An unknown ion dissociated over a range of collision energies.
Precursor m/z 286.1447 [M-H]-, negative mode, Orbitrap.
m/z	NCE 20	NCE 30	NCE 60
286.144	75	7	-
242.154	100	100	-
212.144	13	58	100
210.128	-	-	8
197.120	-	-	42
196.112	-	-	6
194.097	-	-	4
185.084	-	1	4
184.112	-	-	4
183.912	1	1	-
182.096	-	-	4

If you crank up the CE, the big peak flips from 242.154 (C16H20NO-) to 212.144 (C15H18N-).
Which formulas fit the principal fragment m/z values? 242.154 C16H20NO-; 212.144 C15H18N-. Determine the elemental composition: C17H21NO3. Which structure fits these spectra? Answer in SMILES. OC(=O)CC1(CC)OCCc2c1[nH]c1c(CC)cccc21. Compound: etodolac.
